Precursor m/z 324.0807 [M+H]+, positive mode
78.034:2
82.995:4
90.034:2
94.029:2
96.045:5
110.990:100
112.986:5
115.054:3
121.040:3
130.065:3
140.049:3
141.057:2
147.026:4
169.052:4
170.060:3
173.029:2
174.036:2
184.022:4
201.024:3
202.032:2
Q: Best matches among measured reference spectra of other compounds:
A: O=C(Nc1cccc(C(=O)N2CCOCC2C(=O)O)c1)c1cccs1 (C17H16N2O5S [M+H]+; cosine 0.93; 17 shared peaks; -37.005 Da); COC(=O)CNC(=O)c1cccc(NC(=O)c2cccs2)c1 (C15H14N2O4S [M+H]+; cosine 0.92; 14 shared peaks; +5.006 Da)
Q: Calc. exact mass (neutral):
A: 323.0728
Q: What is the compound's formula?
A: C17H13N3O2S
Q: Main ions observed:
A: 184.022 C11H6NS+, 110.990 C5H3OS+, 82.995 C4H3S+
Q: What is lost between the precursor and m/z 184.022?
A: C6H8N2O2
Q: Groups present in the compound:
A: amide; benzene ring; pyridine; thiophene
Q: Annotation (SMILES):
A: c1ncccc1NC(=O)c1cccc(NC(=O)c2cccs2)c1
Q: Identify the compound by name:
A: N-{3-[(pyridin-3-yl)carbamoyl]phenyl}thiophene-2-carboxamide
Q: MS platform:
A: Bruker timsTOF Pro 2
Q: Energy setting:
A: 60 eV
Q: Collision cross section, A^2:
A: 185.2
